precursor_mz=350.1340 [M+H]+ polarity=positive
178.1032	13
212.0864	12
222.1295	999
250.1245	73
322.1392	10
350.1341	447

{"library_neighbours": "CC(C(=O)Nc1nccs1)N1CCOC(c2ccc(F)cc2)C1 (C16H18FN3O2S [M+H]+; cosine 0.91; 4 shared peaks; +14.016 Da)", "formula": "C17H20FN3O2S", "fragments": "250.1245 C14H17FNO2+, 222.1295 C13H17FNO+", "groups": "amide; tertiary amine; benzene ring; morpholine; thiazole; aryl fluoride", "smiles": "CC1CN(C(C)C(=O)Nc2nccs2)CC(c2ccc(F)cc2)O1", "instrument": "Bruker timsTOF Pro 2", "collision_energy": "20 eV", "ccs": "185.9"}
